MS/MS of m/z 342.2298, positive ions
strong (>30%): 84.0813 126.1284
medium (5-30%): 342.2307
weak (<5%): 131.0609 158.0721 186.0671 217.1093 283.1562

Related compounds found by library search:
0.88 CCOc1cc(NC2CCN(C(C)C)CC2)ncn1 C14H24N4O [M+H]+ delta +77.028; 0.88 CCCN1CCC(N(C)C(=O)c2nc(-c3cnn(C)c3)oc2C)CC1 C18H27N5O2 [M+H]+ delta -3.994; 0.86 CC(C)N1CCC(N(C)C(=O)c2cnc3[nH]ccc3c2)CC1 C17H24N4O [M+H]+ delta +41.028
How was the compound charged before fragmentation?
[M+H]+
Predicted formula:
C19H27N5O
Annotate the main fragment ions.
217.1093 C11H13N4O+; 158.0721 C9H8N3+; 126.1284 C8H16N+; 84.0813 C5H10N+
Any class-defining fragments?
84.0813 = tetrahydropyridinium (piperidine type)
Report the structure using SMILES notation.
CC(C)N1CCC(N(C)C(=O)Cc2ccc(-n3cnnc3)cc2)CC1
What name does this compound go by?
N-methyl-N-[1-(propan-2-yl)piperidin-4-yl]-2-[4-(4H-1,2,4-triazol-4-yl)phenyl]acetamide
Which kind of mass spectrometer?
Bruker timsTOF Pro 2
Collision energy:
40 eV
